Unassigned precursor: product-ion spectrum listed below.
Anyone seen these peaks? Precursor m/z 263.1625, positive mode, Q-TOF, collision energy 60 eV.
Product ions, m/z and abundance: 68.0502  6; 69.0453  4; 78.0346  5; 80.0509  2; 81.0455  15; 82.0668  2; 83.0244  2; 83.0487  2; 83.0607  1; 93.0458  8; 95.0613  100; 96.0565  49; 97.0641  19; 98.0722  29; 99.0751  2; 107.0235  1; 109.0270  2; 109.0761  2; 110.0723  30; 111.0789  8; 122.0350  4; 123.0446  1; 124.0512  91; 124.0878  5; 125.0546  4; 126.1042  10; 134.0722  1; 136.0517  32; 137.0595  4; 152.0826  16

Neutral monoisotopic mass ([M+H]+): 263.1625 - 1.0073 = 262.1552 Da
Candidate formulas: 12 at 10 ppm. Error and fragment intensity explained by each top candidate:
C9H19FN6O2 -0.5 ppm, 96%
C10H23N4O2P -2.4 ppm, 72%
C12H18N6O +3.9 ppm, 99%
Most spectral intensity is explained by C12H18N6O; it sits at +3.9 ppm with RDBE 7.
So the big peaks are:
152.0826 C7H10N3O+, loss of C5H9N3
136.0517 C6H6N3O+, loss of C6H13N3
126.1042 C6H12N3+, loss of C6H7N3O
124.0512 C5H6N3O+, loss of C7H13N3
110.0723 C5H8N3+, loss of C7H11N3O
98.0722 C4H8N3+, loss of C8H11N3O
96.0565 C4H6N3+, loss of C8H13N3O
95.0613 C5H7N2+, loss of C7H12N4O
81.0455 C4H5N2+, loss of C8H14N4O
Substructures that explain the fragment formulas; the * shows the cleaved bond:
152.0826 *C(=O)Nc1cc(CC)n(C)n1
136.0517 *C(=O)NCCc1cn[nH]c1
126.1042 *Nc1cc(CC)n(C)n1
124.0512 *C(=O)Nc1cc(*)n(C)n1
This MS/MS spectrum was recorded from CCc1cc(NC(=O)NCCc2cn[nH]c2)nn1C, which has the formula C12H18N6O.
